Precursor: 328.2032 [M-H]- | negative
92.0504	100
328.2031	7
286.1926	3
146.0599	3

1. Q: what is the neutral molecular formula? C19H27N3O2
2. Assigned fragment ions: 286.1926 C17H24N3O-; 92.0504 C6H6N-
3. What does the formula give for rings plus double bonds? 8
4. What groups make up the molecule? amide; secondary amine; benzene ring; pyrrolidine
5. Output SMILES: CC(=O)N1CC2CCCC(NC(C)C(=O)Nc3ccccc3)C2C1
6. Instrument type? Bruker timsTOF Pro 2
7. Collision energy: 40 eV
8. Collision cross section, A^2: 189.4
